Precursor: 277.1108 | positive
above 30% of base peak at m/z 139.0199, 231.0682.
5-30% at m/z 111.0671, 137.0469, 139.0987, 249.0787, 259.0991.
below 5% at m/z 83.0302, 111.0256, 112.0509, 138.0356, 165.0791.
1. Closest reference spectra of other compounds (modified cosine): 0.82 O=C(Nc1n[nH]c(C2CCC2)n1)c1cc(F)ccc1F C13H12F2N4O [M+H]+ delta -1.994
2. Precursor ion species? [M+H]+
3. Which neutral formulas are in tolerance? C15H17ClN2O (+2.1 ppm), C13H13FN4O2 (+4.6 ppm), C10H17FN4O2S (-7.6 ppm), C10H14F6N2 (-9.4 ppm), C18H13FN2 (-10.0 ppm); 27 CHNOPSFCl formulas within 10 ppm
4. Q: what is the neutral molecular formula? C13H13FN4O2
5. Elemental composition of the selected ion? C13H14FN4O2+
6. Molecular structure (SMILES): O=C(Nc1n[nH]c(C2CCC2)n1)c1ccc(O)cc1F
7. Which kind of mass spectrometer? Bruker timsTOF Pro 2
8. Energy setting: 40 eV
